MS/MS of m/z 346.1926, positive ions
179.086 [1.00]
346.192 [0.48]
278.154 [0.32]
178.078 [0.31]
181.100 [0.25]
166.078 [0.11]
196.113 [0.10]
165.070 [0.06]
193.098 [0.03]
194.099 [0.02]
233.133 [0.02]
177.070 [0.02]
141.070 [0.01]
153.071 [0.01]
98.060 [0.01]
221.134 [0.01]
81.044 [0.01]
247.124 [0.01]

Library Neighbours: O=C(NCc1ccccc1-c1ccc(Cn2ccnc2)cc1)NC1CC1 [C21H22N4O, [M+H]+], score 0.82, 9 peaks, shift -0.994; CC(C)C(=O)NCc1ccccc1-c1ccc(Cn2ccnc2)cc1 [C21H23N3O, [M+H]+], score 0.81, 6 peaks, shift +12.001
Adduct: [M+H]+
Formula: C22H23N3O
Fragments: 278.154 C19H20NO+; 179.086 C14H11+; 178.078 C14H10+
Name: N-({4'-[(1H-imidazol-1-yl)methyl]-[1,1'-biphenyl]-2-yl}methyl)cyclobutanecarboxamide
Smiles: O=C(NCc1ccccc1-c1ccc(Cn2ccnc2)cc1)C1CCC1
Instrument: Bruker timsTOF Pro 2
Collision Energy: stepped 20/40/60 eV
Ccs: 182.1
